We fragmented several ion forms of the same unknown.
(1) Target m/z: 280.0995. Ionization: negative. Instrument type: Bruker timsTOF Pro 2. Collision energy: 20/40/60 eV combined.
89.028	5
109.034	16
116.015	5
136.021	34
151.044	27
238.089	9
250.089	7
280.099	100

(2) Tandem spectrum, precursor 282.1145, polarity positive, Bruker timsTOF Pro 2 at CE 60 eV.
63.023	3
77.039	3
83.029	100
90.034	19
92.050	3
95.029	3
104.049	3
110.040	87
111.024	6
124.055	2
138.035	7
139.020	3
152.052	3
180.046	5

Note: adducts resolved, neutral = 281.1068 from 280.0995 as [M-H]-, 281.1072 from 282.1145 as [M+H]+.
Q: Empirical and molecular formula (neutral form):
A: C14H16FNO4
Q: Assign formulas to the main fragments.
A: from the [M+H]+ precursor, 180.046 C9H7FNO2+; 138.035 C7H5FNO+; 111.024 C6H4FO+; 110.040 C6H5FN+; 90.034 C6H4N+
Q: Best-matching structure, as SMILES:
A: N(C(C)=O)c1ccc(F)c(C(=O)OCC2(C)COC2)c1
